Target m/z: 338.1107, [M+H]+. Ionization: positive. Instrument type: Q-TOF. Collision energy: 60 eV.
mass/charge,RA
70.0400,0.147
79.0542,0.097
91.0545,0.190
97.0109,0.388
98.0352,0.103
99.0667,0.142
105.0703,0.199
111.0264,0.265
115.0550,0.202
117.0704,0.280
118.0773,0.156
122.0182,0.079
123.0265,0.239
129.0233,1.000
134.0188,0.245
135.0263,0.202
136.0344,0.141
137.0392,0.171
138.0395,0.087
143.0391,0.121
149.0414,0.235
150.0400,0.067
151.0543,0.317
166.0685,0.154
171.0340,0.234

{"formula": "C14H19N5OS2", "smiles": "CCC1c2ccsc2CCN1C(=O)CSc1nnc(N)n1C"}
